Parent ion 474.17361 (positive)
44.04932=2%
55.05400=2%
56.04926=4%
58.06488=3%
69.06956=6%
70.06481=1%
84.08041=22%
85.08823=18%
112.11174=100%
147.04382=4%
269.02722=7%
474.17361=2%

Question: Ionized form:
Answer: [M+H]+
Question: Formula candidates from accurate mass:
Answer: C28H27NO4S (+0.5 ppm), C15H30Cl2FN9OS (+1.7 ppm), C18H29Cl2N9S (+4.2 ppm); 130 CHNOPSFCl formulas within 5 ppm
Question: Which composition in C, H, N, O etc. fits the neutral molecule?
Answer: C28H27NO4S
Question: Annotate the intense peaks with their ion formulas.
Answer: 269.02722 C15H9O3S+, 147.04382 C9H7O2+, 112.11174 C7H14N+, 85.08823 C5H11N+, 84.08041 C5H10N+, 69.06956 C5H9+, 56.04926 C3H6N+
Question: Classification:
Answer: Carbonyl compounds
Question: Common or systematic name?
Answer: raloxifene
Question: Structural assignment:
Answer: O=C(c1ccc(OCCN2CCCCC2)cc1)c1c(-c2ccc(O)cc2)sc2cc(O)ccc12
Question: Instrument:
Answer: Orbitrap ID-X
Question: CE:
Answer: NCE 45
